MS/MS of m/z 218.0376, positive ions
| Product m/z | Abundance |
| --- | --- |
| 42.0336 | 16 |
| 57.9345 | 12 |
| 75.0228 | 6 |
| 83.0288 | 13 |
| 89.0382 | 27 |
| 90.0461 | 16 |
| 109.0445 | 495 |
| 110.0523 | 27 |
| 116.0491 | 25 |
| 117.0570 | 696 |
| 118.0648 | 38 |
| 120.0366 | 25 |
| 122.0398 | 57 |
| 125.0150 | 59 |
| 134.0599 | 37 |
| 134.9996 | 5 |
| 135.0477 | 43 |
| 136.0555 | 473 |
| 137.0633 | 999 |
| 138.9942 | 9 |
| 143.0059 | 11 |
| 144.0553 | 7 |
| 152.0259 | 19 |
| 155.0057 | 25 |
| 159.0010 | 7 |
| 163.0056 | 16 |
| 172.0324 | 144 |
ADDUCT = [M+H]+
FORMULA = C9H9ClFNO2
FRAGMENTS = 137.0633 C8H8FN+; 117.0570 C8H7N+; 109.0445 C7H6F+
SMILES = C(N)(Cc1c(F)cccc1Cl)C(=O)O
NAME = 2-CHLORO-6-FLUORO-DL-PHENYLALANINE
INSTRUMENT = Orbitrap ID-X
COLLISION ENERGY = 60% (normalized)
